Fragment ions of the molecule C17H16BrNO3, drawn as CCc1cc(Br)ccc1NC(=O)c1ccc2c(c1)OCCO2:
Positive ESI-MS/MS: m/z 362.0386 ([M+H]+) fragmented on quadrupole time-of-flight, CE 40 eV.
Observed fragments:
107.0131 <5> <C6H3O2+>, 119.0735 <5> <C8H9N+>, 135.0448 <11> <C8H7O2+>, 137.0602 <7> <C8H9O2+>, 163.0399 <100> <C9H7O3+>, 207.9768 <4> <C9H7BrN+>
CCS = 178.1
